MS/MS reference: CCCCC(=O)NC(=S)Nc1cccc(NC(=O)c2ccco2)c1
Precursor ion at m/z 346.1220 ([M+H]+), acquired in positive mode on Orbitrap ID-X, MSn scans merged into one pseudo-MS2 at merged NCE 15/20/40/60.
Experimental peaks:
strong (>30%): 95.0126 245.0379 262.0649
medium (5-30%): 57.0698 102.0912 122.0058 134.0058 149.0167 177.0117 203.0817
weak (<5%): 69.0334 152.0164
